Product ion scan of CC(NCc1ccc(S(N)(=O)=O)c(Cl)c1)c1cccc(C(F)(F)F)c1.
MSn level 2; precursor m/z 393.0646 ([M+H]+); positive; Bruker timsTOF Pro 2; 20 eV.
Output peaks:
154.1250 0.03, 173.0509 0.79, 173.0571 0.26, 221.0187 1.00, 286.0049 0.03
CCS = 203.1
